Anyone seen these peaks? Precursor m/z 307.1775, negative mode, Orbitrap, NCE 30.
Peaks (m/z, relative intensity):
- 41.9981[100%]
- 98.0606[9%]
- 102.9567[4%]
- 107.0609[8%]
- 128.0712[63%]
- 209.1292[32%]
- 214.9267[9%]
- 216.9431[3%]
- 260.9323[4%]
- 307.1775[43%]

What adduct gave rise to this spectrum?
[M-H]-
Predicted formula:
C15H24N4O3
What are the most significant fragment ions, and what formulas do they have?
209.1292 C11H17N2O2-, 98.0606 C5H8NO-, 41.9981 CNO-
Substructure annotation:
urea, piperidine
Structure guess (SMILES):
CCNC(=O)N1CCCCC1c1nnc(C2CCOCC2)o1
